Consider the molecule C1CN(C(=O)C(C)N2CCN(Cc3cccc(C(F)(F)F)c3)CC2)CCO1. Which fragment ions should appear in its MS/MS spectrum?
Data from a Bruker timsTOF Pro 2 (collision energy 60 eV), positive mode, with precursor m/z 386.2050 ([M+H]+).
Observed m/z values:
BEGIN PEAKS
70.065=3
83.061=2
84.081=22
97.076=14
109.045=4
111.092=2
112.100=12
159.042=100
214.084=10
228.100=3
271.142=5
END PEAKS
Collision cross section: 190.6
